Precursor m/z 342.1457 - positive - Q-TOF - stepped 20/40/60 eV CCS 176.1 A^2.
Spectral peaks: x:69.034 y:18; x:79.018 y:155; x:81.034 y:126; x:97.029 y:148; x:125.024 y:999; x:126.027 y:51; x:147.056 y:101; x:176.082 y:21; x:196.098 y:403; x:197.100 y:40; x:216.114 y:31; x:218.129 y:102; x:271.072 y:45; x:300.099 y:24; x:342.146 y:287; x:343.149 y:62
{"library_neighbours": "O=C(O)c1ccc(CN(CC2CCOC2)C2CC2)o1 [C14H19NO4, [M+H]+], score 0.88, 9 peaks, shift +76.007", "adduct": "[M+H]+", "neutral_mass": "341.1376", "candidate_formulas": "C18H19N3O4 (+2.5 ppm), C14H23F3NO3P (+4.9 ppm), C12H24ClN3O6 (+9.0 ppm); 55 CHNOPSFCl formulas within 10 ppm", "formula": "C18H19N3O4", "precursor_ion": "C18H20N3O4+", "fragments": "196.098 C10H14NO3+, 125.024 C6H5O3+, 97.029 C5H5O2+, 81.034 C5H5O+, 79.018 C5H3O+", "smiles": "CC(C)N(Cc1nc2ccccc2c(=O)[nH]1)Cc1ccc(C(=O)O)o1"}
